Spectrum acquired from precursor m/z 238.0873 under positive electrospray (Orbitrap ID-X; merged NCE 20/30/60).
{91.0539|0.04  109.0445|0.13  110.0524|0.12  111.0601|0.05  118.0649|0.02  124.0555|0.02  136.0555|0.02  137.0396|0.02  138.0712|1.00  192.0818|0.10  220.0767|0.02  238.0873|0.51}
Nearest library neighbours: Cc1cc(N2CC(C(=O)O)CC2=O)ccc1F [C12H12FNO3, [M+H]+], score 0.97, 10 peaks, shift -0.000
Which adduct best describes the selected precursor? [M+H]+
Best-fit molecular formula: C12H12FNO3
Detected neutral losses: CH2O2 (formic acid (or H2O + CO)) to 192.0818
What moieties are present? carboxylic acid; lactam; benzene ring; aryl fluoride
Name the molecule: 1-(3-fluoro-4-methylphenyl)-5-oxopyrrolidine-3-carboxylic acid
Structure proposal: Cc1ccc(N2CC(C(=O)O)CC2=O)cc1F
